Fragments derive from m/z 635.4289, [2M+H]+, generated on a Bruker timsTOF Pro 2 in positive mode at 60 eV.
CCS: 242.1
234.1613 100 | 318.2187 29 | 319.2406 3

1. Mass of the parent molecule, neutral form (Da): 317.2103
2. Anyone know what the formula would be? C18H27N3O2
3. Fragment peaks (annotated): 318.2187 C18H28N3O2+; 234.1613 C13H20N3O+
4. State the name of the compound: N-[1-(3-methylbutanoyl)piperidin-4-yl]-3-(pyridin-4-yl)propanamide
5. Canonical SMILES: n1ccc(CCC(=O)NC2CCN(C(=O)CC(C)C)CC2)cc1
